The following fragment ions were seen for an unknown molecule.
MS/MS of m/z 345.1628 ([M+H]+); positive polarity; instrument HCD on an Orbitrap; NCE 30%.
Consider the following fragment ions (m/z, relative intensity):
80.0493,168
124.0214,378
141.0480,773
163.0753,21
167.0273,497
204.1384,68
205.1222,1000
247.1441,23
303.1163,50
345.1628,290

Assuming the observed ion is [M+H]+, M is 345.1628 - 1.0073 = 344.1555 Da.
Candidate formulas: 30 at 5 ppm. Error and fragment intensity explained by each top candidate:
C18H26ClFO3 +0.2 ppm, 79%
C19H24N2O2S -0.9 ppm, 100%
C16H25FN2O3S -4.3 ppm, 98%
Fragment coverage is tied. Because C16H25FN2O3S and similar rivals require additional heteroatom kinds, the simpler C19H24N2O2S is chosen (-0.9 ppm; RDBE 9).
Explaining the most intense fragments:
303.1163 C16H19N2O2S+, loss of propene (C3H6)
205.1222 C13H17O2+, loss of C6H8N2S
204.1384 C13H18NO+, loss of C6H7NOS
167.0273 C7H7N2OS+, loss of C12H18O
141.0480 C6H9N2S+, loss of C13H16O2
124.0214 C6H6NS+, loss of C13H19NO2
Which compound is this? 2-hydroxy-3,5-diisopropyl-N'-[(3-methyl-2-thienyl)methylene]benzohydrazide, C19H24N2O2S, SMILES Oc1c(C(=O)NN=Cc2sccc2C)cc(C(C)C)cc1C(C)C.
